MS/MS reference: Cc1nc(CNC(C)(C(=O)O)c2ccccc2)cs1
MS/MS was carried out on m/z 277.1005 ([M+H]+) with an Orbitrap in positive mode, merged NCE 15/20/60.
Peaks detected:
43.0177 (8, C2H3O+), 44.9792 (7), 70.9947 (57), 103.0539 (48, C8H7+), 112.0213 (61, C5H6NS+), 121.0646 (3, C8H9O+), 129.0480 (100, C5H9N2S+), 130.0319 (7), 131.0491 (3, C9H7O+), 149.0597 (19, C9H9O2+), 231.0953 (21, C13H15N2S+), 277.1007 (32, C14H17N2O2S+)
